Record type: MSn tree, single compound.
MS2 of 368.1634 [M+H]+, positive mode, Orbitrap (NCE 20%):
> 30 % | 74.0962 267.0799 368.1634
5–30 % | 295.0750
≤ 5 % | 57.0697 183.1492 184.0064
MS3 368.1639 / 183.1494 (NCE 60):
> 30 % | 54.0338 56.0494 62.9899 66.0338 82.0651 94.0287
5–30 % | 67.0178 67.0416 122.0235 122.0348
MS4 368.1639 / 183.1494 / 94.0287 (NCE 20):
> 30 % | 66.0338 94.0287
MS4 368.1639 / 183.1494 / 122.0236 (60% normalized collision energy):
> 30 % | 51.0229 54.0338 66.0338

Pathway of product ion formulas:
C17H26N3O4S+, minus C7H7NO3S gives C10H19N2O+
Formula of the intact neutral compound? C17H25N3O4S
In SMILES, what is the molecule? c1cc(C(=O)N2CCC(C(=O)NCC(C)C)CC2)cnc1S(C)(=O)=O
